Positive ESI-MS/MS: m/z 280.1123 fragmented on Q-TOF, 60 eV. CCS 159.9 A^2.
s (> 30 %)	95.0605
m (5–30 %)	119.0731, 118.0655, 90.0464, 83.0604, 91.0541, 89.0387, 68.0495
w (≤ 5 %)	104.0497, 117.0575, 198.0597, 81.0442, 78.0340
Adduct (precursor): [M+H]+. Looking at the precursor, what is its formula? C13H18N3O2S+. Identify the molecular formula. C13H17N3O2S. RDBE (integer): 7. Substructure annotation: aniline nitrogen; benzene ring; pyrazole. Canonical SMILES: Cc1ccc(NCc2ccnn2C)cc1S(C)(=O)=O.
